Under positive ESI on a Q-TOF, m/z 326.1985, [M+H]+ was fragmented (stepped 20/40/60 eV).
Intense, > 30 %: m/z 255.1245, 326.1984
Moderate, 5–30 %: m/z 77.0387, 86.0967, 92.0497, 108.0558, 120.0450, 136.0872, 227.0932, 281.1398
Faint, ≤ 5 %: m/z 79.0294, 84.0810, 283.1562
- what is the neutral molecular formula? C18H23N5O
- Determine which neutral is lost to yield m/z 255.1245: C4H9N
- Can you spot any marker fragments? 77.0387 = phenyl
- Index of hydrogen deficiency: 10
- Enter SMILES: CCN1CCCN(c2ccc(C(=O)Nc3ccccc3)nn2)CC1
